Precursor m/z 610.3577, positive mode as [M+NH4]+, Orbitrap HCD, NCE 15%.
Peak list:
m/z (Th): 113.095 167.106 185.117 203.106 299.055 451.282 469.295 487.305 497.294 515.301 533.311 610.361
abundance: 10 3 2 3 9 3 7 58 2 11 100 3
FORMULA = C32H48O10
SMILES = C1(O)CC2(C)C3CC=C(C(C)(C)C(=O)O)C(CC(=O)O)C3(C)C(=O)CC2(C)C1C(C)(O)C(=O)CCC(C)(C)OC(C)=O
REPORTED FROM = Trichosanthes cucumeroides
